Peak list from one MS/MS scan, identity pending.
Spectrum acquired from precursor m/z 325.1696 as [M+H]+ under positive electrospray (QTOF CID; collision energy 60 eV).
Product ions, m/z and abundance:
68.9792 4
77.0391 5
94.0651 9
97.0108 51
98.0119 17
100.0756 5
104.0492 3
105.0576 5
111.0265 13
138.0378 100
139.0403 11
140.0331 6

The [M+H]+ assignment implies a neutral mass of 325.1696 - 1.0073 = 324.1623 Da.
Mass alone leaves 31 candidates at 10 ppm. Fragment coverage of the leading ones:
C15H24N4O2S +1.0 ppm, 87%
C12H25FN4O3S -2.5 ppm, 39%
C13H29N2O3PS -4.1 ppm, 40%
C13H23F3N4S +8.5 ppm, 83%
C11H20N10S +9.3 ppm, 82%
The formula C15H24N4O2S best accounts for the observed fragments, at +1.0 ppm and RDBE 6.
How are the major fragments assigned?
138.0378 C7H8NS+, loss of C8H17N3O2
100.0756 C5H10NO+, loss of C10H15N3OS; methylene-morpholinium
94.0651 C6H8N+, loss of C9H17N3O2S
Substructures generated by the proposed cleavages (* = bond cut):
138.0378 *Cc1nc2c(s1)CCC2
100.0756 *C1CN(C)CCO1
This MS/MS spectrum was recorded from CN1CCOC(CN(CC(N)=O)Cc2nc3c(s2)CCC3)C1, which has the formula C15H24N4O2S.
